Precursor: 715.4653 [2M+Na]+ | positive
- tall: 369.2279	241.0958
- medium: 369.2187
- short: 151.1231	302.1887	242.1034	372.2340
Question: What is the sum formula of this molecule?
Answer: C19H30N4O2
Question: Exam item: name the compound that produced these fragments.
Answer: 3-(dimethylamino)-N-{[3-(2-methylpropanamido)phenyl]methyl}piperidine-1-carboxamide
Question: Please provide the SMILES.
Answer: CC(C)C(=O)Nc1cccc(CNC(=O)N2CCCC(N(C)C)C2)c1
Question: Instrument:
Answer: Bruker timsTOF Pro 2
Question: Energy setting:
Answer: stepped 20/40/60 eV
Question: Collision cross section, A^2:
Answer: 261.5
